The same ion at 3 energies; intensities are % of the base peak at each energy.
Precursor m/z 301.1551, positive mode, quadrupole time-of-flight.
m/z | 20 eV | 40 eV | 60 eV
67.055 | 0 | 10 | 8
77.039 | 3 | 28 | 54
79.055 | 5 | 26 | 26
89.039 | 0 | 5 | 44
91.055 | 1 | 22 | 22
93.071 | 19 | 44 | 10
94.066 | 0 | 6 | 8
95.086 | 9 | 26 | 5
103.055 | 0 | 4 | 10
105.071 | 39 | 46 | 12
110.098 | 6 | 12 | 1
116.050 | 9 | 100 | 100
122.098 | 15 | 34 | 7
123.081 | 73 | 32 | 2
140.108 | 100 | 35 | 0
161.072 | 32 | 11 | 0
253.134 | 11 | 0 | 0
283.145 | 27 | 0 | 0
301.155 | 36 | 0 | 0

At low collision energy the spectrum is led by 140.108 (C8H14NO+); at high energy, 116.050 (C8H6N+) takes over.
{"adduct": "[M+H]+", "formula": "C17H20N2O3", "smiles": "N#Cc1cccc(CC(=O)NC2CC(O)C23CCOCC3)c1"}
